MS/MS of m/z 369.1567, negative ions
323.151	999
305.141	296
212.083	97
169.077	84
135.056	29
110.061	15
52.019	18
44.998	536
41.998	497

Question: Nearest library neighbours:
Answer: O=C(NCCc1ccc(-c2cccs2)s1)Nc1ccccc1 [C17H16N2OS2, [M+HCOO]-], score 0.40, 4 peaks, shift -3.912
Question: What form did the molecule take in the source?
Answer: [M+HCOO]-
Question: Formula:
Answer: C18H20N4O2
Question: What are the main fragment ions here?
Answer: 323.151 C18H19N4O2-; 305.141 C18H17N4O-; 41.998 CNO-
Question: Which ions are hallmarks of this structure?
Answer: 41.998 = cyanate
Question: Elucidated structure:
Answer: Cc1ccc(-c2ccc(C(=O)NC3CCC(C(N)=O)C3)cc2)nn1
Question: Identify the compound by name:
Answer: rac-N-[(1R,3S)-3-carbamoylcyclopentyl]-4-(6-methylpyridazin-3-yl)benzamide
Question: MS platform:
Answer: Orbitrap ID-X, MSn scans merged into one pseudo-MS2
Question: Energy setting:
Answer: NCE 15/20/40/60 merged
